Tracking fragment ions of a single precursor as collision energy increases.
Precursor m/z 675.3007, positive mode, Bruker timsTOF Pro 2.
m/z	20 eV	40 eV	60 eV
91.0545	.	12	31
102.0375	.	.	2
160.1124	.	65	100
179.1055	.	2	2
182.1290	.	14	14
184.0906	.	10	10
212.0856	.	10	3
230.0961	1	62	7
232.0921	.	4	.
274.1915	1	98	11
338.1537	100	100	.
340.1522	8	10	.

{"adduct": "[2M+H]+", "formula": "C16H23N3O3S", "smiles": "C1CCC(C(=O)N2CCNCC2)N1S(=O)(=O)Cc1ccccc1"}
